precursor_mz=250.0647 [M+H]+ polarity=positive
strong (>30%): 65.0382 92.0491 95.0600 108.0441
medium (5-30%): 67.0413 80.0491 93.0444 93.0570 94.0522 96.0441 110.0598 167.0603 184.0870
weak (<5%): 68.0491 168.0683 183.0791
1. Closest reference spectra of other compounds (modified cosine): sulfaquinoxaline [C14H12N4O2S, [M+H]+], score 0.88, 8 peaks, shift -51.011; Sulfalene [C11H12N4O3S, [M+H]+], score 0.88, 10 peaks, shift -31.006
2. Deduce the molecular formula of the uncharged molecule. C11H11N3O2S
3. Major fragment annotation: 95.0600 C5H7N2+, 92.0491 C6H6N+, 80.0491 C5H6N+
4. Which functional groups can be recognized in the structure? aniline nitrogen; sulfonamide; benzene ring; pyridine
5. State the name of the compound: sulfapyridine
6. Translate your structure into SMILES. Nc1ccc(S(=O)(=O)Nc2ccccn2)cc1
7. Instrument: Orbitrap ID-X
8. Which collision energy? NCE 60%
